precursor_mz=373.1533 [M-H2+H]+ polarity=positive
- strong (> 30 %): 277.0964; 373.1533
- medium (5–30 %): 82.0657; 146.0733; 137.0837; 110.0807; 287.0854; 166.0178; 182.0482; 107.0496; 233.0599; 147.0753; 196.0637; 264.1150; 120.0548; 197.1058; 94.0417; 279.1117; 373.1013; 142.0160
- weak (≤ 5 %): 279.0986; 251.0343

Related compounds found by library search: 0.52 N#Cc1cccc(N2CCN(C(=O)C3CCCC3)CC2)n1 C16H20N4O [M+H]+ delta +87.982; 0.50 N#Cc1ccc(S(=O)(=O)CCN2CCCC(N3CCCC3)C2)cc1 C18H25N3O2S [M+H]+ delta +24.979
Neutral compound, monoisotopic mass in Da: 374.1622
What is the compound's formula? C18H23ClN6O
Top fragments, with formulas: 279.1117 C12H16ClN6+, 277.0964 C12H14ClN6+, 233.0599 C11H10ClN4+, 196.0637 C9H11ClN3+, 182.0482 C8H9ClN3+, 166.0178 C7H5ClN3+, 120.0548 C6H6N3+, 82.0657 C5H8N+
Name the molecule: N-{3-[1-(5-chloropyrimidin-2-yl)piperidin-3-yl]-1H-pyrazol-4-yl}cyclopentanecarboxamide
Proposed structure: O=C(Nc1c[nH]nc1C1CCCN(c2ncc(Cl)cn2)C1)C1CCCC1
Instrument: Bruker timsTOF Pro 2
Which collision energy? stepped 20/40/60 eV
CCS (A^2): 186.0
